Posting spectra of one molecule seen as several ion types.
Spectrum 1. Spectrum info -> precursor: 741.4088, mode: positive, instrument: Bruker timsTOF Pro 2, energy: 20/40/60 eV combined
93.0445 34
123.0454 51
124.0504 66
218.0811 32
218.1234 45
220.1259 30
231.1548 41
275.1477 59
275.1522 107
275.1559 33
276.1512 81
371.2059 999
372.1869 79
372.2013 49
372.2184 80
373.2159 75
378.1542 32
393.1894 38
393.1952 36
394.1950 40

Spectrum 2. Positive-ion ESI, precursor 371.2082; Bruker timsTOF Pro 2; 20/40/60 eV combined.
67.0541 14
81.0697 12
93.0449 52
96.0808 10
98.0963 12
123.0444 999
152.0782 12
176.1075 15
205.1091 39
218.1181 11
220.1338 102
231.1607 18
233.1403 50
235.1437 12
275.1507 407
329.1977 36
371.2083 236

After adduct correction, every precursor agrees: 370.2008 from 741.4088 as [2M+H]+, 370.2009 from 371.2082 as [M+H]+.
- Which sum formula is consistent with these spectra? C20H26N4O3
- Peak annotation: from the [M+H]+ precursor, 275.1507 C14H19N4O2+; 233.1403 C12H17N4O+; 220.1338 C13H18NO2+; 123.0444 C7H7O2+; 93.0449 C5H5N2+
- Give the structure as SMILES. CC(=O)N(Cc1cncnc1)C1CCCN(C(=O)c2oc(C)cc2C)CC1
